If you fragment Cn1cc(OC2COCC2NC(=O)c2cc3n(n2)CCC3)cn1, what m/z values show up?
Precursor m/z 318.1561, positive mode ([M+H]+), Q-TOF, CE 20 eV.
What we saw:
[318.1566, 999] [C15H20N5O3+]  [135.0558, 950] [C7H7N2O+]  [167.0820, 259] [C8H11N2O2+]  [300.1461, 72] [C15H18N5O2+]  [152.0826, 58] [C7H10N3O+]  [204.1138, 26] [C11H14N3O+]  [149.0716, 21] [C8H9N2O+]
